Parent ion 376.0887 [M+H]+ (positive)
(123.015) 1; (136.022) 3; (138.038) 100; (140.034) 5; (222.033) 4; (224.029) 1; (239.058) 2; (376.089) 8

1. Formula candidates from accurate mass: C14H19FN3O4PS (-1.0 ppm), C18H18ClN3O2S (+1.6 ppm), C9H18ClF4N3O6 (-1.6 ppm), C24H13N3S (-4.3 ppm), C11H19ClFN3O8 (-8.1 ppm); 137 CHNOPSFCl formulas within 10 ppm
2. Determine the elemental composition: C18H18ClN3O2S
3. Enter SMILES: O=C(NC(c1nccs1)C1CC1)c1cc(N2CCCC2=O)ccc1Cl
4. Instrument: Bruker timsTOF Pro 2
5. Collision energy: 20 eV
6. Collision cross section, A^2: 188.1
